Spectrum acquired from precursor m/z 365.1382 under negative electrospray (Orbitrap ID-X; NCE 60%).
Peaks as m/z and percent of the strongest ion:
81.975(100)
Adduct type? [M+Cl]-
Candidate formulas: C13H27FO8 (-0.6 ppm), C17H22N4O3 (-1.2 ppm), C11H23N8O2P (+1.9 ppm); 22 CHNOPSFCl formulas within 5 ppm
Proposed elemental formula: C17H22N4O3
Precursor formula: C17H22ClN4O3-
